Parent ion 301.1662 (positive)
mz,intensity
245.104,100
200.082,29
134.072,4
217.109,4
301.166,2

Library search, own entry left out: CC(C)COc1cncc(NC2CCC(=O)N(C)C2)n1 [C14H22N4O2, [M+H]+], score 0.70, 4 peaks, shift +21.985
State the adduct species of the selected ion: [M+H]+
Which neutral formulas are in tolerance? C16H20N4O2 (+1.0 ppm), C11H23F3N4S (-2.1 ppm), C11H26FN2O4P (-8.3 ppm); 27 CHNOPSFCl formulas within 10 ppm
Predicted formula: C16H20N4O2
Neutral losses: C4H8 (butene) to 245.104
Q: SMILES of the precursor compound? C1(=O)CCC(C(=O)Nc2nc3ccccc3n2C(C)(C)C)N1
MS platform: Bruker timsTOF Pro 2
Which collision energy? 20 eV
CCS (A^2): 170.5
